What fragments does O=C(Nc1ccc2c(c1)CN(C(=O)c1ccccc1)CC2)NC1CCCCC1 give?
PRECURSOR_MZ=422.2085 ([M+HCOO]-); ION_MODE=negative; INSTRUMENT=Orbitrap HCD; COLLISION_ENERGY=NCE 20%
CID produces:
{"peakList": [[44.9976, 100], [376.2019, 67], [251.1179, 26]]}
